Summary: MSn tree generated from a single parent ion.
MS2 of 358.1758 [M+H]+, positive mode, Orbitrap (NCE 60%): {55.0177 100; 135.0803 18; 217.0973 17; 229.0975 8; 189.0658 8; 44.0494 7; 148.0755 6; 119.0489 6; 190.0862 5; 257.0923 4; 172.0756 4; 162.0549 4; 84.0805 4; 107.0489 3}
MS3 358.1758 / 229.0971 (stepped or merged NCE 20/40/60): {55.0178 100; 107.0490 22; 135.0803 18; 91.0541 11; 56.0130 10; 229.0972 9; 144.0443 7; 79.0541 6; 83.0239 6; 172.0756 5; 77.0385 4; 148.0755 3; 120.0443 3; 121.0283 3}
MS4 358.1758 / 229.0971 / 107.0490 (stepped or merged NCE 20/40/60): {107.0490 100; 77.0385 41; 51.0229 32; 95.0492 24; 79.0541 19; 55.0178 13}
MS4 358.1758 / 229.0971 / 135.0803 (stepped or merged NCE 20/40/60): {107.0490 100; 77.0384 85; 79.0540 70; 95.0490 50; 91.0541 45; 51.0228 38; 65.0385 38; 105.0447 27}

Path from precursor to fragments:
C19H24N3O4+, minus C6H11NO2 gives C13H13N2O2+, minus C6H6N2O gives C7H7O+
formula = C19H23N3O4
smiles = CCOc1ccc(-c2cc(=O)n(CC(=O)NCC3CCCO3)cn2)cc1
